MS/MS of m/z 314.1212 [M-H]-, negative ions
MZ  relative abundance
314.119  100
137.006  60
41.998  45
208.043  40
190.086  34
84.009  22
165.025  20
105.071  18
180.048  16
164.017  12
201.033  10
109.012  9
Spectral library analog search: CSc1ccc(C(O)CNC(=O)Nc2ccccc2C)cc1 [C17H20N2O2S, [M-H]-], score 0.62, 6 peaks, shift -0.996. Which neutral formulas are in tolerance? C18H21NO2S (-2.6 ppm), C12H20F3NO5 (-2.8 ppm), C9H23FN5O2PS (-3.0 ppm); 22 CHNOPSFCl formulas within 5 ppm. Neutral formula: C18H21NO2S. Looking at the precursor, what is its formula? C18H20NO2S-. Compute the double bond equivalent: 9. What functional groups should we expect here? amide; alcohol; thioether; benzene ring. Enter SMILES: CSc1ccc(C(O)CNC(=O)Cc2cccc(C)c2)cc1. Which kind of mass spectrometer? Orbitrap ID-X, MSn scans merged into one pseudo-MS2. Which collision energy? merged NCE 20/30/40/60.
